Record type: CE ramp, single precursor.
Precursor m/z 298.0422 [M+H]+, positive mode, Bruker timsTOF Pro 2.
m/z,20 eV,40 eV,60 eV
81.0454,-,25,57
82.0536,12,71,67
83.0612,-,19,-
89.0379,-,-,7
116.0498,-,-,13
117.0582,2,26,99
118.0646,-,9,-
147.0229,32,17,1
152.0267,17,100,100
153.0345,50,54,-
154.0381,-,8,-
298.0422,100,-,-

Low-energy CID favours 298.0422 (C12H13ClN3O2S+), whereas high-energy CID favours 152.0267 (C8H7ClN+).
{"fragments": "152.0267 C8H7ClN+, 117.0582 C8H7N+, 116.0498 C8H6N+, 83.0612 C4H7N2+, 82.0536 C4H6N2+, 81.0454 C4H5N2+", "formula": "C12H12ClN3O2S", "smiles": "Cn1cc(S(=O)(=O)N2CCc3c(Cl)cccc32)cn1", "name": "4-chloro-1-[(1-methyl-1H-pyrazol-4-yl)sulfonyl]-2,3-dihydro-1H-indole"}
